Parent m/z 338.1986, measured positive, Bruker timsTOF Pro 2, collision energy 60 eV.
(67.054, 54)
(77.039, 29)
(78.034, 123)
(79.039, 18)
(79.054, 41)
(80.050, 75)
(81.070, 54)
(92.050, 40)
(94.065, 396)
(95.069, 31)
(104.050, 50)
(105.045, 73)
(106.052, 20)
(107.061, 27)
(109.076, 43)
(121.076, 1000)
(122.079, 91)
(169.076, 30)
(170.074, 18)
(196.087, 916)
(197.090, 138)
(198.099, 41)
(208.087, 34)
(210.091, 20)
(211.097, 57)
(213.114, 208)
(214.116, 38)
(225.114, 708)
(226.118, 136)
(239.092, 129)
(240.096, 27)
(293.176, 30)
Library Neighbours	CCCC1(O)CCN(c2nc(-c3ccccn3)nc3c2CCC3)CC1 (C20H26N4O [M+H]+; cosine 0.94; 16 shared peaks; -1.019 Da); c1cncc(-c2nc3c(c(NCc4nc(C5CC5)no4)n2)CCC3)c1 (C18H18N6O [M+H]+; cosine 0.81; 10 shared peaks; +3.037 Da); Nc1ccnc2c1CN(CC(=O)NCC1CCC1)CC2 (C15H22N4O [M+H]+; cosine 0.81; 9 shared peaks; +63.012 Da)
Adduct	[M+H]+
Neutral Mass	337.1903
Candidate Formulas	C15H31NO5S (-2.9 ppm), C19H23N5O (+3.2 ppm), C15H29ClFN3O2 (-5.7 ppm), C16H27N5OS (-6.8 ppm); 21 CHNOPSFCl formulas within 10 ppm
Formula	C19H23N5O
Smiles	NC(=O)C1(CNc2nc(-c3ccccn3)nc3c2CCC3)CCCC1
